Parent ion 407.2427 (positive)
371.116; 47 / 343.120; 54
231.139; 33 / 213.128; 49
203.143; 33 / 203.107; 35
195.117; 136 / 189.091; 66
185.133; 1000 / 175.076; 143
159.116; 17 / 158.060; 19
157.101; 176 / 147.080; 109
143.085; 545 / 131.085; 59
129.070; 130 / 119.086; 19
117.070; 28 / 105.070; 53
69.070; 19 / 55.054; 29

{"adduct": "[M+H]+", "candidate_formulas": "C23H34O6 (-0.3 ppm), C19H30F4N4O (-0.4 ppm), C24H35FO2S (+3.1 ppm), C16H31F5N4O2 (-3.2 ppm), C15H32FN8O2P (-3.8 ppm); 27 CHNOPSFCl formulas within 5 ppm", "formula": "C23H34O6", "fragments": "185.133 C14H17+, 175.076 C11H11O2+, 157.101 C12H13+, 143.085 C11H11+, 129.070 C10H9+", "class": "Prenol lipids / Terpene lactones", "groups": "ester; lactone", "smiles": "C=C1C(=O)OC2CC(C)=C(C(C)CCCOC(C)=O)C(OC(=O)CC(C)CC)C12", "instrument": "Orbitrap ID-X", "collision_energy": "NCE 30"}
